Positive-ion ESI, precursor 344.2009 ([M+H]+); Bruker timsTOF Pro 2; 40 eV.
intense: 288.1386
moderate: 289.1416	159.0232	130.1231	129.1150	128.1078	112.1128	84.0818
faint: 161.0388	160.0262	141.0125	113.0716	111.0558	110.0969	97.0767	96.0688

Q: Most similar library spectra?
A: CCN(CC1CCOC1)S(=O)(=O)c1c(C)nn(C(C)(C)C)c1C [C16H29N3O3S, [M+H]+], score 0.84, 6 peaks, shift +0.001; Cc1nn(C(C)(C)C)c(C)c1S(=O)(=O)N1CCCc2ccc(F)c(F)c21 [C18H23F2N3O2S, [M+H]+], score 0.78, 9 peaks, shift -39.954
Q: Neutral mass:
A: 343.1930
Q: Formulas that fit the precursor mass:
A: C16H29N3O3S (+1.9 ppm), C14H26FN7S (-5.3 ppm), C13H31Cl2N5O (+8.9 ppm); 37 CHNOPSFCl formulas within 10 ppm
Q: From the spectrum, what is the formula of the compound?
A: C16H29N3O3S
Q: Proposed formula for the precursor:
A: C16H30N3O3S+
Q: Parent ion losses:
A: C4H8 (butene) to 288.1386
Q: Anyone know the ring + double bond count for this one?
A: 4
Q: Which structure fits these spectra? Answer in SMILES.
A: n1(C(C)(C)C)nc(C)c(S(=O)(=O)N2CC(C)OC(C)(C)C2)c1C
Q: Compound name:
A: 4-[(1-tert-butyl-3,5-dimethyl-1H-pyrazol-4-yl)sulfonyl]-2,2,6-trimethylmorpholine
